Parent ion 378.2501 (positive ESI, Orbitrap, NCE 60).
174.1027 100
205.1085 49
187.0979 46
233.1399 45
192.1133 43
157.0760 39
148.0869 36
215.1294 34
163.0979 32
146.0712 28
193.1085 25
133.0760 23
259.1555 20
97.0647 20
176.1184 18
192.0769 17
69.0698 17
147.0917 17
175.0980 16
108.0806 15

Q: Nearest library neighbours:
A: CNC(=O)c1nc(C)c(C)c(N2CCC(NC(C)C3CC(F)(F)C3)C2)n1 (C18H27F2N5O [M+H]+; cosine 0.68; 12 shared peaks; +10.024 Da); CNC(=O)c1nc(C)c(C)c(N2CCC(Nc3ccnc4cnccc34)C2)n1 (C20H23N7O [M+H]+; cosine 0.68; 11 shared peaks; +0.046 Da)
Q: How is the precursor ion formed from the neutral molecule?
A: [M+H]+
Q: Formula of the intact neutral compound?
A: C19H31N5O3
Q: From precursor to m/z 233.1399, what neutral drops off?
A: C7H15NO2
Q: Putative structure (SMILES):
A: CNC(=O)c1nc(C)c(C)c(N2CCC(NCC3(OC)CCOCC3)C2)n1
Q: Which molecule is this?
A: 4-[(3R)-3-{[(4-methoxyoxan-4-yl)methyl]amino}pyrrolidin-1-yl]-N,5,6-trimethylpyrimidine-2-carboxamide
